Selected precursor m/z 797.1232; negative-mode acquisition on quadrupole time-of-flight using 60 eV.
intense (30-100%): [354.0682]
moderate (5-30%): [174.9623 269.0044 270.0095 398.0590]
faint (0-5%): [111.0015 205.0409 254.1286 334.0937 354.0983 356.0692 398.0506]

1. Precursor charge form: [2M-H]-
2. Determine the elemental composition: C16H18ClN3O5S
3. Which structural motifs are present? carboxylic acid, sulfonamide, benzene ring, pyrazole, aryl chloride
4. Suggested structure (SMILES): n1(C2CCOCC2)ncc(NS(=O)(=O)c2ccc(C(=O)O)cc2Cl)c1C
5. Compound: 3-chloro-4-{[5-methyl-1-(oxan-4-yl)-1H-pyrazol-4-yl]sulfamoyl}benzoic acid
